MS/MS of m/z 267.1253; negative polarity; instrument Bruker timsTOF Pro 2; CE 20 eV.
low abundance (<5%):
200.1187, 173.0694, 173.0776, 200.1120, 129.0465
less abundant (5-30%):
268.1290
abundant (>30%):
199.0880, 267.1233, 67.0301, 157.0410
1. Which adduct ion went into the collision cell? [M-H]-
2. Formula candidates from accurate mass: C7H18ClFN8 (-0.5 ppm), C15H16N4O (+0.6 ppm), C11H24O5S (-7.0 ppm); 18 CHNOPSFCl formulas within 10 ppm
3. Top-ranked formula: C15H16N4O
4. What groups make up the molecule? amide, nitrile, benzene ring, imidazole
5. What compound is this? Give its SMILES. N#Cc1ccc(CNC(=O)CCCn2ccnc2)cc1
